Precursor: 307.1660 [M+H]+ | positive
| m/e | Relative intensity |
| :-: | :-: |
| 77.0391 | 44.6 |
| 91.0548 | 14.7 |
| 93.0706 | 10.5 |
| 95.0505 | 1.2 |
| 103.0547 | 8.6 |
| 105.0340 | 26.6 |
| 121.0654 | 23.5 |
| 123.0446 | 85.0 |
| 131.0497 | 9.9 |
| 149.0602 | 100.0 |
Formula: C16H22N2O4
Smiles: COCC1(C(N)=O)CCCN1Cc1ccc2c(c1)OCCO2
Instrument: Bruker timsTOF Pro 2
Collision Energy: 60 eV
Ccs: 171.6
